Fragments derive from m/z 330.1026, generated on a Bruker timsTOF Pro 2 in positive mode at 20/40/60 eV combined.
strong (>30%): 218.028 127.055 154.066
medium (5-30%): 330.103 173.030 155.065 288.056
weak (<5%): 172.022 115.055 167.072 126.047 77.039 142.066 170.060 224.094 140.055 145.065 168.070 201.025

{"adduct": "[M+H]+", "formula": "C15H15N5O2S", "smiles": "CCCn1nnnc1CN1c2cccc3cccc(c23)S1(=O)=O"}
